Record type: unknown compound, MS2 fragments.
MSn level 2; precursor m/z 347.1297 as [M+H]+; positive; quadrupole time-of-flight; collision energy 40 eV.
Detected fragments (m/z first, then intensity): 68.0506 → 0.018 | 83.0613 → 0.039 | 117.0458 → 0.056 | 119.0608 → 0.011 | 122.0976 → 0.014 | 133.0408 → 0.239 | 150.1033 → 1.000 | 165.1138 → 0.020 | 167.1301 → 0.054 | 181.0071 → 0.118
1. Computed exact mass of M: 346.1212
2. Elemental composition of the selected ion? C15H19N6O2S+
3. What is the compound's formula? C15H18N6O2S
4. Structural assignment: CCc1nc2n(n1)CCCC2NS(=O)(=O)c1c[nH]c2ncccc12
5. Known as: N-{2-ethyl-5H,6H,7H,8H-[1,2,4]triazolo[1,5-a]pyridin-8-yl}-1H-pyrrolo[2,3-b]pyridine-3-sulfonamide
